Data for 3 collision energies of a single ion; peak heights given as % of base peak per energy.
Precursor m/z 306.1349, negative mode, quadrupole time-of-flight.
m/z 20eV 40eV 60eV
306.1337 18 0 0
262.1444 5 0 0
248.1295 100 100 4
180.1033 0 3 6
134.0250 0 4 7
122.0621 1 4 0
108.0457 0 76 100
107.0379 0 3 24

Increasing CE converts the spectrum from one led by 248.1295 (C14H18NO3-) to one led by 108.0457 (C6H6NO-).
Question: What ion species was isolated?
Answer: [M-H]-
Question: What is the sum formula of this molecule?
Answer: C16H21NO5
Question: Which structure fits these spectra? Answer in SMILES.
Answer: c1c(NC(=O)C(C)C2CCOCC2)cccc1OCC(=O)O
